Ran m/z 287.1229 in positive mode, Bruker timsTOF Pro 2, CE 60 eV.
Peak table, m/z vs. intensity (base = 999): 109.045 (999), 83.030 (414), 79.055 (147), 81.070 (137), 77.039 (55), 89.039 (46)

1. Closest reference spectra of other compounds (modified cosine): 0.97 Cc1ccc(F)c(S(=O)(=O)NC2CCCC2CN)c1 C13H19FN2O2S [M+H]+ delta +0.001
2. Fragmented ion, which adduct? [M+H]+
3. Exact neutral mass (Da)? 286.1151
4. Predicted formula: C13H19FN2O2S
5. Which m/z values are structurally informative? 109.045 = fluorobenzyl
6. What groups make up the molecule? primary amine, sulfonamide, benzene ring, aryl fluoride
7. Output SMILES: NCC1CCCC1NS(=O)(=O)c1cccc(F)c1C
